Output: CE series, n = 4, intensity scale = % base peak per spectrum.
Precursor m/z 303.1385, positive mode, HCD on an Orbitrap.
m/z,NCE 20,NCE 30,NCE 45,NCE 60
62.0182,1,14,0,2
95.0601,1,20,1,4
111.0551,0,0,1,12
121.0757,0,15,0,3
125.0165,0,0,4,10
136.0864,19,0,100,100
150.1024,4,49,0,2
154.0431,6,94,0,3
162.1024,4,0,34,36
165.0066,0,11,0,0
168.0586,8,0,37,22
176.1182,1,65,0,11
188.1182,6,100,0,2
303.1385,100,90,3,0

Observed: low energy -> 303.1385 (C14H19N6S+) base peak; high energy -> 136.0864 (C7H10N3+) base peak.
- PRECURSOR_TYPE: [M+H]+
- MS2 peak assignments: 168.0586 C7H10N3S+; 162.1024 C9H12N3+; 154.0431 C6H8N3S+; 150.1024 C8H12N3+; 136.0864 C7H10N3+; 125.0165 C5H5N2S+; 121.0757 C7H9N2+; 95.0601 C5H7N2+
- Formula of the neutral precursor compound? C14H18N6S
- Structure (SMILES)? Cc1ccnc(N2CCN(c3nnc(C4CC4)s3)CC2)n1
